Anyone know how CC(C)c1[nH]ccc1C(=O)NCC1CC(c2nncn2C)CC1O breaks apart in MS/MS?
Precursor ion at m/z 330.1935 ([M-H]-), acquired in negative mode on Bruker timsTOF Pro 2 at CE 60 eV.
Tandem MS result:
[
66.0326|0.06
92.0474|0.06
92.0504|0.06
108.0811|1.00
133.0764|0.18
]
Collision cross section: 190.9
